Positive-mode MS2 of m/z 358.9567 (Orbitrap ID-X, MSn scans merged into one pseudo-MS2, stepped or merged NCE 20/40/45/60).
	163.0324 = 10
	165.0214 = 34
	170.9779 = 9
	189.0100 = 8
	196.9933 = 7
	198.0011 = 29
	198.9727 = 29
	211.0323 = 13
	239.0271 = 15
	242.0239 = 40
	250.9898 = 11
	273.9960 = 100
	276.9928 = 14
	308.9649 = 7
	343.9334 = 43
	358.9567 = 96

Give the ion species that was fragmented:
[M+H]+
Monoisotopic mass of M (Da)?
357.9501
Molecular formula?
C14H9Cl3N2OS
How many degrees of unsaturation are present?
10
Is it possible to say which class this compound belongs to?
Ethers
Elucidated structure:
CSc1nc2cc(Oc3cccc(Cl)c3Cl)c(Cl)cc2[nH]1
Name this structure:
Triclabendazole
